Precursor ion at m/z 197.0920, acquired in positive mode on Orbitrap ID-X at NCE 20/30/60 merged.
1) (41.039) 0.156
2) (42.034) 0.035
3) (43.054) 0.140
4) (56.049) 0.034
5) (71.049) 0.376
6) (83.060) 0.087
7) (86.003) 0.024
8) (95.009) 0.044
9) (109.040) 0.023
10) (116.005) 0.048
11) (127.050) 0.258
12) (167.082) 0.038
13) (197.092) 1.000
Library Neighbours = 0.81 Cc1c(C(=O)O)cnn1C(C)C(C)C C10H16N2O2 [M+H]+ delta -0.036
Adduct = [M+H]+
Formula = C9H12N2O3
Precursor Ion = C9H13N2O3+
Fragments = 127.050 C5H7N2O2+, 71.049 C4H7O+, 41.039 C3H5+
Smiles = c1c(C(=O)O)c(C)nn1C1CCOC1
